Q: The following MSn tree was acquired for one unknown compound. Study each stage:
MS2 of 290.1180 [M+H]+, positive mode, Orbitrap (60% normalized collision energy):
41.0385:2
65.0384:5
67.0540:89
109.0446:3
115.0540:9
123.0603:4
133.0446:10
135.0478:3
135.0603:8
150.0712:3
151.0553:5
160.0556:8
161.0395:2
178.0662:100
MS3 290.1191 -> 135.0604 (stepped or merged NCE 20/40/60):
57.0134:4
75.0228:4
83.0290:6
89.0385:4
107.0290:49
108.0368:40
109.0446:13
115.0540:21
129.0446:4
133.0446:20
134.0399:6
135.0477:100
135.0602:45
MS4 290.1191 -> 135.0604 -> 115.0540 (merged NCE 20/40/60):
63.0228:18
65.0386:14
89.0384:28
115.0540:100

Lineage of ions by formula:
C16H17FNO3+ -(C7H9NO3)-> C9H8F+ -(FH)-> C9H7+
- Suggest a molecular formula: C16H16FNO3
- SMILES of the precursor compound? O=C(O)c1ccc(F)c2c1CN(C(=O)C1CC=CC1)CC2
